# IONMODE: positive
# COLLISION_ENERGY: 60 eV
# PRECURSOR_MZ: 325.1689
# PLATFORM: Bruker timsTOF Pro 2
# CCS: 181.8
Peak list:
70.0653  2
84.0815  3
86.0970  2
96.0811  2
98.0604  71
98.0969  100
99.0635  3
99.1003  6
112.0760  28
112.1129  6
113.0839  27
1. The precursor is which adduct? [M+H]+
2. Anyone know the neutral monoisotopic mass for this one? 324.1605
3. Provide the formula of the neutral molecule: C17H25ClN2O2
4. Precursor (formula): C17H26ClN2O2+
5. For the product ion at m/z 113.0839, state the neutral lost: C11H15ClNO
6. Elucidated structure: CC(C)(Oc1ccc(Cl)cc1)C(=O)NCCN1CCCCC1
